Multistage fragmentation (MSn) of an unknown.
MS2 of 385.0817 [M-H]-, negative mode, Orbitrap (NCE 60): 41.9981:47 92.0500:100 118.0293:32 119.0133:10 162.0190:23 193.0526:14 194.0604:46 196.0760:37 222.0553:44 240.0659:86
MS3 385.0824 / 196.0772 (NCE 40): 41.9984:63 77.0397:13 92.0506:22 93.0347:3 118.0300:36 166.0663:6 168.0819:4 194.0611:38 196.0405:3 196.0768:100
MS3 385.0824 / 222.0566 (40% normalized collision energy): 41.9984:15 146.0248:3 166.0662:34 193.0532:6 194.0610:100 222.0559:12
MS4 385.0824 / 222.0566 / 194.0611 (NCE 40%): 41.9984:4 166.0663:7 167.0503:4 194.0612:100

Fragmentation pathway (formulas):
C22H13N2O5-, minus C9H3NO4 gives C13H10NO-
C22H13N2O5-, minus C8H5NO3 gives C14H8NO2-, minus CO gives C13H8NO-
Based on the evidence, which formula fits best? C22H14N2O5. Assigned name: 3-{[(1,3-dioxo-2-phenyl-2,3-dihydro-1H-isoindol-5-yl)carbonyl]amino}benzoic acid. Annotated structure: O=C(O)c1cccc(NC(=O)c2ccc3c(c2)C(=O)N(c2ccccc2)C3=O)c1.
